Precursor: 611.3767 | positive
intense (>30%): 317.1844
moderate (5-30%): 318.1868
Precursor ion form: [2M+Na]+
Which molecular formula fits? C16H26N2O3
Can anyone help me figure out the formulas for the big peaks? 317.1844 C16H26N2NaO3+
MS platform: Bruker timsTOF Pro 2
Energy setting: stepped 20/40/60 eV
CCS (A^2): 255.5
